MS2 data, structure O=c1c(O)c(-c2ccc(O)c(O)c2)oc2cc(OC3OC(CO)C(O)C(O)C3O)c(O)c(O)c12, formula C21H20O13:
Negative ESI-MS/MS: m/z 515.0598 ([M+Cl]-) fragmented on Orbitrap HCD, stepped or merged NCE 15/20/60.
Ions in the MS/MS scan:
LARGE at m/z 317.0285, 479.0811 [C21H19O13-].
MEDIUM at m/z 139.0028, 165.9900, 166.9977, 316.0211.
SMALL at m/z 110.0002 [C5H2O3-], 137.9950, 178.9983 [C8H3O5-], 193.9845, 243.0296, 271.0236, 287.0179.
